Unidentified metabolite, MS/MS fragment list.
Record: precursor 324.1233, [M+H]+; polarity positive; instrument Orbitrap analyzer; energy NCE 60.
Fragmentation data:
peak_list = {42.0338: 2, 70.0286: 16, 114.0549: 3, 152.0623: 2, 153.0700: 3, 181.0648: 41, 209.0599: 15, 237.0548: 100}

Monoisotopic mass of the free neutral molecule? 323.1158
Any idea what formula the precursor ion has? C19H18NO4+
Detected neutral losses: C4H9NO (morpholine) to 237.0548
Empirical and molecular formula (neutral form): C19H17NO4
What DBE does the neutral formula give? 12
Molecule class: Phenylpropanoids and polyketides / 2-arylbenzofuran flavonoids
Does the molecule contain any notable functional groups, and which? amide, phenol, benzene ring, morpholine, furan
What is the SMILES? c1ccc(-c2oc3ccc(O)cc3c2C(=O)N2CCOCC2)cc1
